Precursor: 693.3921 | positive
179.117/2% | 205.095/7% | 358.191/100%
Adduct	[2M+Na]+
Formula	C18H26FN3O2
Fragments	205.095 C9H14N2NaO2+
Smiles	CC(Cc1ccccc1F)NC(=O)NCCNC(=O)C1CCCC1
Instrument	Bruker timsTOF Pro 2
Collision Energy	60 eV
Ccs	260.8
